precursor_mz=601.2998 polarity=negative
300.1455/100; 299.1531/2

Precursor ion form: [2M-H]-. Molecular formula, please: C15H19N5O2. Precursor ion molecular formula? C30H37N10O4-. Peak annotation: 300.1455 C15H18N5O2-. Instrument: Bruker timsTOF Pro 2. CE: 20 eV. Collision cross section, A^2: 250.4.
